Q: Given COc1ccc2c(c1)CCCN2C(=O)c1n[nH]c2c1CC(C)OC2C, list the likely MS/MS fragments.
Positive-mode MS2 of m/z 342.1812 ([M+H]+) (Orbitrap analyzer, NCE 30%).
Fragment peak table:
strong (>30%): 197.0920
medium (5-30%): 179.0816 164.1070
weak (<5%): 163.0992 135.0553 162.0914 342.1809
